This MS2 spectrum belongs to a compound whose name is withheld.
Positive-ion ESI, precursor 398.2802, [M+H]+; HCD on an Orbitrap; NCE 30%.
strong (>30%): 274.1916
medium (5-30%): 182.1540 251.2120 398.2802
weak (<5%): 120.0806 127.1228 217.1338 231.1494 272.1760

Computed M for [M+H]+: 398.2802 - 1.0073 = 397.2729
There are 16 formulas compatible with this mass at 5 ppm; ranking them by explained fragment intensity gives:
C24H35N3O2 0.0 ppm, 100%
C17H32FN9O +3.9 ppm, 99%
C15H37FN7O2P -0.3 ppm, 95%
C24H35N3O2 is favoured by the fragmentation data (0.0 ppm; RDBE 9).
Reading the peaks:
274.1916 C16H24N3O+, loss of C8H12O
251.2120 C15H27N2O+, loss of C9H9NO
231.1494 C14H19N2O+, loss of C10H17NO
217.1338 C13H17N2O+, loss of C11H19NO
182.1540 C11H20NO+, loss of C13H16N2O
Our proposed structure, O=C(CC1CCCCC1)N1CCCN(C2CCN(Cc3ccccc3)C2=O)CC1, matches the formula C24H35N3O2.
